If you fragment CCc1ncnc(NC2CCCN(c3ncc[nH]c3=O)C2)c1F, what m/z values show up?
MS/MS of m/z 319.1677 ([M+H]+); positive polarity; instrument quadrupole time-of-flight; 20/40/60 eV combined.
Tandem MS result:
dominant (>30%): 319.168 [C15H20FN6O+], 178.098 [C9H12N3O+], 208.125 [C11H15FN3+] | intermediate (5-30%): 154.078 [C7H9FN3+], 180.093 [C9H11FN3+], 136.052 [C6H6N3O+], 150.067 [C7H8N3O+] | minor (<5%): 124.052 [C5H6N3O+], 125.052 [C6H6FN2+], 142.077 [C6H9FN3+], 193.101
Ion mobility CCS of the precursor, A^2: 168.3
